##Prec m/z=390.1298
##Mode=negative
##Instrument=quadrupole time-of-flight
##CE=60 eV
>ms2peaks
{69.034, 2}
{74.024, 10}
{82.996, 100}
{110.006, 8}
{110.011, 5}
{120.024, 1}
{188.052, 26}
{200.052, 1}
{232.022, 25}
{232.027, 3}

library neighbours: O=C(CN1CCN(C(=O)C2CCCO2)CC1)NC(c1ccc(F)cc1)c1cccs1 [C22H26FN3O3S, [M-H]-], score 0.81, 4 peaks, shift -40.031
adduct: [M-H]-
neutral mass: 391.1366
formula: C19H22FN3O3S
fragments: 188.052 C11H7FNO-, 82.996 C4H3S-, 74.024 C2H4NO2-
smiles: NC(=O)COC1CCN(CC(=O)NC(c2ccc(F)cc2)c2cccs2)C1
